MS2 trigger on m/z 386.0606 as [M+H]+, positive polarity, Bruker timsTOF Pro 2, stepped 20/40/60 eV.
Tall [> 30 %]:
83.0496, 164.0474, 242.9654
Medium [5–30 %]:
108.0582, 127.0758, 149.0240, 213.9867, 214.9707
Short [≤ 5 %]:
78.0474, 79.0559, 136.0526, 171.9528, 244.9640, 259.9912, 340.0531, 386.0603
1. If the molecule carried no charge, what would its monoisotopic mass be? 385.0525
2. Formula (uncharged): C16H20BrNO5
3. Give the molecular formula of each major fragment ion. 259.9912 C9H11BrNO3+, 242.9654 C9H8BrO3+, 214.9707 C8H8BrO2+, 213.9867 C8H9BrNO+, 136.0526 C8H8O2+, 127.0758 C7H11O2+, 108.0582 C7H8O+, 83.0496 C5H7O+
4. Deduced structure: COc1ccc(C(NC(=O)CC2CCOCC2)C(=O)O)cc1Br
5. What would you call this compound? 2-(3-bromo-4-methoxyphenyl)-2-[2-(oxan-4-yl)acetamido]acetic acid
